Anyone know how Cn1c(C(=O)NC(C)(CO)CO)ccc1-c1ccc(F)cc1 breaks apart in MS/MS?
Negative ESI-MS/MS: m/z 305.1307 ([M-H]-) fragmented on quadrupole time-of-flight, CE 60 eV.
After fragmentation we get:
172.057 100 C11H7FN-
171.048 20
152.051 7
154.063 2
158.040 2 C10H5FN-
CCS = 176.9
